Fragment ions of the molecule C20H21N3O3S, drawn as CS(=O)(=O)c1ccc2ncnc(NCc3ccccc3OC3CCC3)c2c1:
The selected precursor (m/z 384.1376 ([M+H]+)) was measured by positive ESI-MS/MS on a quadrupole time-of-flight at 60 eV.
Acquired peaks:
65.0388 3
77.0389 22
79.0545 19
91.0549 100
103.0549 11
105.0707 74
107.0499 56
115.0548 7
117.0704 3
119.0500 15
121.0656 9
127.0543 3
128.0627 9
131.0499 16
132.0571 13
133.0655 31
144.0583 2
145.0650 17
146.0730 18
157.0644 3
Ion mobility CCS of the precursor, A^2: 192.3
